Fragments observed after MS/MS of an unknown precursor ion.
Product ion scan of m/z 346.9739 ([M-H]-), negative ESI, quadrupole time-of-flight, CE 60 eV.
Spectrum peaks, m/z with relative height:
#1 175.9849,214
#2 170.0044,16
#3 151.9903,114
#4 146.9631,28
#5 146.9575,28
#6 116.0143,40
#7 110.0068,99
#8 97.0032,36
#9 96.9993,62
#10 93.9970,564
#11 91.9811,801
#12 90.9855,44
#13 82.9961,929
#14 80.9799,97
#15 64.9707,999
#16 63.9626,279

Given [M-H]-, one obtains M = 346.9739 + 1.0073 = 347.9812 Da.
There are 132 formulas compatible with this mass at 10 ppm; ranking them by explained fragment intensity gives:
C8H11F2N2O5PS2 -0.9 ppm, 100%
C12H10ClFN2O3S2 +1.8 ppm, 100%
C11H9ClN2O7S -2.1 ppm, 100%
Equal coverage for C12H10ClFN2O3S2 and C11H9ClN2O7S in the MS/MS; the formula we report is C12H10ClFN2O3S2 (+1.8 ppm, RDBE 8).
Fragment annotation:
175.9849 C5H6NO2S2-, loss of C7H3ClFNO
151.9903 C7H3ClNO-, loss of C5H6FNO2S2
110.0068 C5H4NS-, loss of C7H5ClFNO3S
93.9970 CH4NO2S-, loss of C11H5ClFNOS
91.9811 CH2NO2S-, loss of C11H7ClFNOS
82.9961 C4H3S-, loss of C8H6ClFN2O3S
80.9799 C4HS-, loss of C8H8ClFN2O3S
64.9707 HO2S-, loss of C12H8ClFN2OS
63.9626 O2S-, loss of C12H9ClFN2OS
In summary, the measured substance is O=S(=O)(NC)c1csc(C(=O)Nc2ccc(Cl)cc2F)c1, of composition C12H10ClFN2O3S2.
